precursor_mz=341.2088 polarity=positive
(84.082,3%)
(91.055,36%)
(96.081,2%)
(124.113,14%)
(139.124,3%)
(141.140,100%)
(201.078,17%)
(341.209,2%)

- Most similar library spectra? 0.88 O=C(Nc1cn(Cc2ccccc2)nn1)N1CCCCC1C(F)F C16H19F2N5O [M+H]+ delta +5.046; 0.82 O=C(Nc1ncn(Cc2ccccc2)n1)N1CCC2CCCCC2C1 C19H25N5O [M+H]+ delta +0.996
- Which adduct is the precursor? [M+H]+
- Formula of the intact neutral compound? C18H24N6O
- Precursor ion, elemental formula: C18H25N6O+
- Annotate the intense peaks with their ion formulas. 201.078 C10H9N4O+; 141.140 C8H17N2+; 91.055 C7H7+
- Substructures: tertiary amine, urea, benzene ring, piperazine, pyrrolidine
- Best-matching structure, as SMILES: CC1CN2CCCC2CN1C(=O)Nc1cn(Cc2ccccc2)nn1
- Putative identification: N-(1-benzyl-1H-1,2,3-triazol-4-yl)-3-methyl-octahydropyrrolo[1,2-a]pyrazine-2-carboxamide
- Instrument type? Bruker timsTOF Pro 2
- Collision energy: 20/40/60 eV combined
- Collision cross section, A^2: 184.5
